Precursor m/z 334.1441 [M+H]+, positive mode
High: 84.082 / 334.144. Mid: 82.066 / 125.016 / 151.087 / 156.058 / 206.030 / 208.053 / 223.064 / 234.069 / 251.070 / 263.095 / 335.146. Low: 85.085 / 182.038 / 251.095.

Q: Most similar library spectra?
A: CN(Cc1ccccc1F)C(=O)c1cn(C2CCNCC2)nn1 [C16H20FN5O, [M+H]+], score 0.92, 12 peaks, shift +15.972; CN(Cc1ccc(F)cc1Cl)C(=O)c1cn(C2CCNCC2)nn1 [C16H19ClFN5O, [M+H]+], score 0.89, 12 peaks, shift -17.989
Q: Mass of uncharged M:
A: 333.1356
Q: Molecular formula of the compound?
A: C16H20ClN5O
Q: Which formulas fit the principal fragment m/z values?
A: 251.070 C11H12ClN4O+; 182.038 C9H9ClNO+; 156.058 C8H11ClN+; 125.016 C7H6Cl+; 84.082 C5H10N+; 82.066 C5H8N+
Q: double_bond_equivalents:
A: 9
Q: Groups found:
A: amide, secondary amine, benzene ring, piperidine, aryl chloride
Q: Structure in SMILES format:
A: C1(n2cc(C(=O)N(C)Cc3cccc(Cl)c3)nn2)CCNCC1
Q: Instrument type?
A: Bruker timsTOF Pro 2
Q: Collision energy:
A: 20 eV
